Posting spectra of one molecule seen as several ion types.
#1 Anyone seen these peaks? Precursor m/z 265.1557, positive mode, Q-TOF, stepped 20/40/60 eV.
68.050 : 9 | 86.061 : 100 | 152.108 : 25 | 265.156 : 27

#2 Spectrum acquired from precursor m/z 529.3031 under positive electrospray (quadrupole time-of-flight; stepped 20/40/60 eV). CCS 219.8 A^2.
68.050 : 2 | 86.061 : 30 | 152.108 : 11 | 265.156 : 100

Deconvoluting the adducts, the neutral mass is 264.1484 from 265.1557 as [M+H]+, 264.1479 from 529.3031 as [2M+H]+.
What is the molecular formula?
C14H20N2O3
Top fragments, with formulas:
from the [M+H]+ precursor, 152.108 C9H14NO+; 86.061 C4H8NO+; 68.050 C4H6N+
Propose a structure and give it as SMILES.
Cc1ccc(OCCNC(=O)C2CC(O)CN2)cc1
